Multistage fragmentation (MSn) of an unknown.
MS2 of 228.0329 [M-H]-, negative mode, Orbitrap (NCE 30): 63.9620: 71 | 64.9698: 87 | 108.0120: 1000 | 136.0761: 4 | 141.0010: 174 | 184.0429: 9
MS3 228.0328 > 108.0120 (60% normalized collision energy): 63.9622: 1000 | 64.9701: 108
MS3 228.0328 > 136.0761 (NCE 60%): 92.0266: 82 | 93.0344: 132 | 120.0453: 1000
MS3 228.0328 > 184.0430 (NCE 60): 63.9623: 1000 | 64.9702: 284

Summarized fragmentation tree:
C9H10NO4S- -(C7H4O2)-> C2H6NO2S-
C9H10NO4S- -(CO2)-> C8H10NO2S-
1. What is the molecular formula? C9H11NO4S
2. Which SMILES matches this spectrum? c1ccc(C(=O)O)cc1S(=O)(=O)N(C)C
